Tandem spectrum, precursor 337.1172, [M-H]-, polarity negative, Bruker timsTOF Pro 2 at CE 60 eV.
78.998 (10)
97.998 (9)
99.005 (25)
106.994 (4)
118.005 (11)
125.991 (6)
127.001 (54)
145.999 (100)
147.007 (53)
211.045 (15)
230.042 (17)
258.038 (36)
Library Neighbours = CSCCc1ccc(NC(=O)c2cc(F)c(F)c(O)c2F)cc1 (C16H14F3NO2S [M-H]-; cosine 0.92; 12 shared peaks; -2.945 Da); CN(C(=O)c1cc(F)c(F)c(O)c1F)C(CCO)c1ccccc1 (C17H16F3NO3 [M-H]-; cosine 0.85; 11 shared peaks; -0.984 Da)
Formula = C17H17F3N2O2
Fragments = 99.005 C5HF2-
Smiles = CN(C)CCc1ccc(NC(=O)c2cc(F)c(F)c(O)c2F)cc1
